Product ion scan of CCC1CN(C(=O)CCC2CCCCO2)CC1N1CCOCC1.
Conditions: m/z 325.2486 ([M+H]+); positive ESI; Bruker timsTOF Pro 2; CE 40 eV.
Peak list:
(325.248, 17) (269.186, 10) (185.165, 43) (168.139, 17) (156.139, 12) (141.092, 33) (129.103, 23) (123.081, 31) (112.076, 12) (100.076, 11) (98.097, 100) (97.065, 44) (95.086, 37) (85.029, 14) (81.070, 36) (79.054, 7)
CCS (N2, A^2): 184.3
